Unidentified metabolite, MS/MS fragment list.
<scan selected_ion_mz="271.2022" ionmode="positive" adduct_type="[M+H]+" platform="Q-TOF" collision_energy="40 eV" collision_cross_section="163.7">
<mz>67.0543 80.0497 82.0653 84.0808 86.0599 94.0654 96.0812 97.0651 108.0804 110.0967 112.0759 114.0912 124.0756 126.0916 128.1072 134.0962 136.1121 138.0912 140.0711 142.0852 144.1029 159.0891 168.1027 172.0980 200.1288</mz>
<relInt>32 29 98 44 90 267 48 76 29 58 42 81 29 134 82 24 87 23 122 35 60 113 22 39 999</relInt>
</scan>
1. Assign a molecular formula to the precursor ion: C14H27N2O3+
2. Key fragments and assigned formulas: 200.1288 C10H18NO3+; 126.0916 C7H12NO+; 94.0654 C6H8N+
3. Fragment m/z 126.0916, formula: C7H12NO+
4. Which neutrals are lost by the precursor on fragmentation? C4H9N (pyrrolidine) to 200.1288
5. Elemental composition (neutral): C14H26N2O3
6. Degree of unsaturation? 3
7. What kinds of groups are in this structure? amide; methoxy; tertiary amine; pyrrolidine
8. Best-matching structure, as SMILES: CCOCC(=O)N1CC(OC)CC1CN1CCCC1
9. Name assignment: 2-ethoxy-1-[(2S,4S)-4-methoxy-2-[(pyrrolidin-1-yl)methyl]pyrrolidin-1-yl]ethan-1-one
